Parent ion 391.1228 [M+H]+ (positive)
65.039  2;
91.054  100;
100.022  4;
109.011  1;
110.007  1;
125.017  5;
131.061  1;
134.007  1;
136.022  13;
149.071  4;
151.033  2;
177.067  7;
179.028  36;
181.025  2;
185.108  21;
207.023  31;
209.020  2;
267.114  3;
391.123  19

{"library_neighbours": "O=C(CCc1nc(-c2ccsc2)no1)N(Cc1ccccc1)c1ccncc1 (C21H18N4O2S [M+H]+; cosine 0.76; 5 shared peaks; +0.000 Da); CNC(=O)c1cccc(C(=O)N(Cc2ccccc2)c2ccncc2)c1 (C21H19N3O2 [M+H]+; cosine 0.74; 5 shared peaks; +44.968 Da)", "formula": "C21H18N4O2S", "rdbe": "15", "name": "N-benzyl-N-(pyridin-2-yl)-3-[3-(thiophen-3-yl)-1,2,4-oxadiazol-5-yl]propanamide", "smiles": "O=C(CCc1nc(-c2ccsc2)no1)N(Cc1ccccc1)c1ccccn1", "instrument": "Bruker timsTOF Pro 2", "collision_energy": "20/40/60 eV combined", "ccs": "186.6"}
